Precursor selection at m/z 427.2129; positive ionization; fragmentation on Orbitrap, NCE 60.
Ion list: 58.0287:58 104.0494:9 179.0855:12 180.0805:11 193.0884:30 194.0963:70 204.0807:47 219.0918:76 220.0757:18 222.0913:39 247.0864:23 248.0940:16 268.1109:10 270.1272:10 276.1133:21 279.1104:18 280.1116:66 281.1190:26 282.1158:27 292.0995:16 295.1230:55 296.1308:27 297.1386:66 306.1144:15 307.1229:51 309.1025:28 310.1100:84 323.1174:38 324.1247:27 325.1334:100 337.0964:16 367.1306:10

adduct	[M+H]+
neutral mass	426.2056
formula	C26H26N4O2
smiles	c1(CN(C)C)cccc(N=C(c2ccccc2)c2c(O)[nH]c3cc(C(=O)NC)ccc23)c1
name	MEK inhibitor
